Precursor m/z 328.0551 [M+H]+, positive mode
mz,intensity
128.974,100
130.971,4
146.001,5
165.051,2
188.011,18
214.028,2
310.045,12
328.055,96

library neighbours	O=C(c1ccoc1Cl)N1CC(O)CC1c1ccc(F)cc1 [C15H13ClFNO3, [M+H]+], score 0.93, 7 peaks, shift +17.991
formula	C15H12ClF2NO3
rdbe	9
smiles	O=C(c1ccoc1Cl)N1CC(O)CC1c1cc(F)ccc1F
instrument	Bruker timsTOF Pro 2
collision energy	20 eV
ccs	162.4
